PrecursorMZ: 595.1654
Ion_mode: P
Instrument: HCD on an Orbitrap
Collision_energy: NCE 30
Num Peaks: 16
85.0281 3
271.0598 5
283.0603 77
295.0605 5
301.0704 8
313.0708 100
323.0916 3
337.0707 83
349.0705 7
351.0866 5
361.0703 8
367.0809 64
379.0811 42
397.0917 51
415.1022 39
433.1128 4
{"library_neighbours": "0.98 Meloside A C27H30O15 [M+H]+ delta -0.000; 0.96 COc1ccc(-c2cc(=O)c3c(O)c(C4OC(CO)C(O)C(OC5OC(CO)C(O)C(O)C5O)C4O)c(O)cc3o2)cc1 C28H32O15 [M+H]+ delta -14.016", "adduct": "[M+H]+", "candidate_formulas": "C27H30O15 (-0.6 ppm), C26H24F5N6O3P (+2.3 ppm), C27H41Cl2O4PS2 (+3.4 ppm), C17H33ClFN8O8PS (+4.9 ppm); 453 CHNOPSFCl formulas within 5 ppm", "formula": "C27H30O15", "precursor_ion": "C27H31O15+", "np_class": "Shikimates and Phenylpropanoids / Flavonoids", "smiles": "O=c1cc(-c2ccc(O)cc2)oc2cc(OC3OC(CO)C(O)C(O)C3O)c(C3OC(CO)C(O)C(O)C3O)c(O)c12", "name": "Saponarin", "reported_from": "Plagiomnium cuspidatum, Hordeum vulgare and others"}
